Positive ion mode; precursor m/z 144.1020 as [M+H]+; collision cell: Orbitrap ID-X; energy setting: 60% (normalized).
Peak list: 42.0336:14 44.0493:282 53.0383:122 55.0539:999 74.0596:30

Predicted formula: C7H13NO2. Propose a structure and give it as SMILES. CN(CC(=O)O)C1CCC1.
